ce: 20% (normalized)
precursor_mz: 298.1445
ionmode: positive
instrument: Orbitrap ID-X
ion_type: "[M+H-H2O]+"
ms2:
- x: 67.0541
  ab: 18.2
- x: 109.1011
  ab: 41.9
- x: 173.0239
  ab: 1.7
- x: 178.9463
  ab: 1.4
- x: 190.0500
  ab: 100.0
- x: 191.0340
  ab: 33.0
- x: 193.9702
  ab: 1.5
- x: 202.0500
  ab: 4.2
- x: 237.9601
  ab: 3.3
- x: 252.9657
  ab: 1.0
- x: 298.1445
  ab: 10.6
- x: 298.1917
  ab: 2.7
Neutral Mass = 315.1471
Precursor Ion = C18H20NO3+
Formula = C18H21NO4
Rdbe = 9
Groups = amide; alcohol; benzene ring
Smiles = C1(O)(CNC(=O)c2cc3ccccc3oc2=O)CCCCCC1
